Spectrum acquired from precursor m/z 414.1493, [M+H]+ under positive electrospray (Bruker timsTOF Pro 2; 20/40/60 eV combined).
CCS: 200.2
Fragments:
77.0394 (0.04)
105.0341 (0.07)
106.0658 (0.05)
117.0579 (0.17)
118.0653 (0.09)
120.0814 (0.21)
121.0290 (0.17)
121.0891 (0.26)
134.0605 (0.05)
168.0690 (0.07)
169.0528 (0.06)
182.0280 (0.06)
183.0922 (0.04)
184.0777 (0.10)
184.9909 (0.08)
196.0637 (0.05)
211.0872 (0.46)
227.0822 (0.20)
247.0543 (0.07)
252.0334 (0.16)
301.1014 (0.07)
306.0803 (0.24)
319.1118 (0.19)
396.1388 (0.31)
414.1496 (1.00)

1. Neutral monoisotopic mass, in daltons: 413.1409
2. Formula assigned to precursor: C21H24N3O4S+
3. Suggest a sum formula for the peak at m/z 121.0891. C8H11N+
4. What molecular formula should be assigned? C21H23N3O4S
5. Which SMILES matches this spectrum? CN(C(=O)c1cccc(S(=O)(=O)N2CC3CC4CC3C2C4O)c1)c1ccccn1
